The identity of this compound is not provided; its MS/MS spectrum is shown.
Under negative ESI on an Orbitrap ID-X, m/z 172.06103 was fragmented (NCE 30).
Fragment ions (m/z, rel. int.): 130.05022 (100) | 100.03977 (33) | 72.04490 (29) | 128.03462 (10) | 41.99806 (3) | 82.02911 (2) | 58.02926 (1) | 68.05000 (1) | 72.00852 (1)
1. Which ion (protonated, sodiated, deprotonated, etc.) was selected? [M-H]-
2. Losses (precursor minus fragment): C2H2O (ketene) to 130.05022
3. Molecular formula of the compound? C7H11NO4
4. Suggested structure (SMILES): CC(=O)N1CC(O)CC1C(=O)O
